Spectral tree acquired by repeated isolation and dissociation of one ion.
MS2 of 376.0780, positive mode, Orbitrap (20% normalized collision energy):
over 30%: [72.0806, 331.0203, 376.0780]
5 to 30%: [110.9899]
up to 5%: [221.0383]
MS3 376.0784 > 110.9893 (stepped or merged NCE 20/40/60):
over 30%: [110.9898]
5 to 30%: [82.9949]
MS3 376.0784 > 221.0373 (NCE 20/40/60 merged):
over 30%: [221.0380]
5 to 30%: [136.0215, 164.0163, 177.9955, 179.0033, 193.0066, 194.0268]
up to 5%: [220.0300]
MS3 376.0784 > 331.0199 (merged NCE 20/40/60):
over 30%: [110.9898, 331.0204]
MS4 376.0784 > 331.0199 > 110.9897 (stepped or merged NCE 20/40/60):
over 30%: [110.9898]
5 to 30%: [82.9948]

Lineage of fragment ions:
C17H18N3O3S2+ -(C12H15N3O2S)-> C5H3OS+
C17H18N3O3S2+ -(C7H9NOS)-> C10H9N2O2S+
C17H18N3O3S2+ -(C2H7N)-> C15H11N2O3S2+ -(C10H8N2O2S)-> C5H3OS+
- Adduct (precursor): [M+H]+
- what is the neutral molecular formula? C17H17N3O3S2
- Structure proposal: CN(C)CCN(C(=O)c1cccs1)c1nc2cc3c(cc2s1)OCO3
